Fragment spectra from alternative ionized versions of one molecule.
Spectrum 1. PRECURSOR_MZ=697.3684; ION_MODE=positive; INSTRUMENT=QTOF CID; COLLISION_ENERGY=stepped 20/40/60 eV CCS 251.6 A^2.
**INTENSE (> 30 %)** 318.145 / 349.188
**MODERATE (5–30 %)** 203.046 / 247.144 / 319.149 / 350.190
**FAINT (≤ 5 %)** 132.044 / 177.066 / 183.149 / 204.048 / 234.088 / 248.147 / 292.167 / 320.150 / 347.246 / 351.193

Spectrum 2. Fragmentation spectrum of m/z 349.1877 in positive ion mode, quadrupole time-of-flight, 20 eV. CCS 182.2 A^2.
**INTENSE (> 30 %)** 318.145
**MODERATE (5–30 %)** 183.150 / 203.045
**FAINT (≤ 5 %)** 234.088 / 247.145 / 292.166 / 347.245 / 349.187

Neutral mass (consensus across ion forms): 348.1806 from 697.3684 as [2M+H]+, 348.1804 from 349.1877 as [M+H]+
Question: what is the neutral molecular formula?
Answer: C17H24N4O4
Question: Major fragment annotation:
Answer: from the [M+H]+ precursor, 318.145 C16H20N3O4+; 247.145 C14H19N2O2+; 203.045 C10H7N2O3+
Question: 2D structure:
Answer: CNC(=O)NC(=O)CNc1cccc(C(=O)N2CCC(CO)CC2)c1
